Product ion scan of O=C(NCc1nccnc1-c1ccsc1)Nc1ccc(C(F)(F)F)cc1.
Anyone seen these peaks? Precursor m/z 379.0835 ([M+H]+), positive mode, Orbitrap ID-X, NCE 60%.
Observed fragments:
strong (30-100%):
175.033 [C9H7N2S+]
medium (5-30%):
152.016 131.060 [C8H7N2+]
weak (0-5%):
134.006
